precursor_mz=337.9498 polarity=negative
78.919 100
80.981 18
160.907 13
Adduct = [M-H]-
Formula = C13H10BrNO3S
Fragments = 160.907 C4H2BrS-, 80.981 C4HS-, 78.919 Br-
Smiles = O=C(Nc1ccc2c(c1)OCCO2)c1ccc(Br)s1
Instrument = Bruker timsTOF Pro 2
Collision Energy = 60 eV
Ccs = 168.9
